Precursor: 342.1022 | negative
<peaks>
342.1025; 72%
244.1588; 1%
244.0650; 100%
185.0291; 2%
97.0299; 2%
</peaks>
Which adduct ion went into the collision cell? [M-H]-. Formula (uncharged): C15H21NO6S. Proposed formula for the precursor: C15H20NO6S-. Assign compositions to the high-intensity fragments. 244.0650 C10H14NO4S-. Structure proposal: O=S(=O)(c1cc(COC)ccc1OC)N(C)C1CC(C(=O)O)C1. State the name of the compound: (1s,3s)-3-[N-methyl-2-methoxy-5-(methoxymethyl)benzenesulfonamido]cyclobutane-1-carboxylic acid. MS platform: Bruker timsTOF Pro 2. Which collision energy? 20 eV. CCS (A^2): 177.9.
